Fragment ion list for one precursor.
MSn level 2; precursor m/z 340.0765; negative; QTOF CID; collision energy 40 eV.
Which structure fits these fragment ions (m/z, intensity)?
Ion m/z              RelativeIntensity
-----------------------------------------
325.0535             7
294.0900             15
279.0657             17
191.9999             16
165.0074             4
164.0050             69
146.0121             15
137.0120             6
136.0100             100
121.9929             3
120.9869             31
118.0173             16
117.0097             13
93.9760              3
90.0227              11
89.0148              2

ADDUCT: [M-H]-
FORMULA: C17H15N3O3S
SMILES: COc1ccc2c(c1)CCN2C(=O)c1cc(C#N)c(SC)[nH]c1=O
NAME: 5-(5-methoxy-2,3-dihydro-1H-indole-1-carbonyl)-2-(methylsulfanyl)-6-oxo-1,6-dihydropyridine-3-carbonitrile
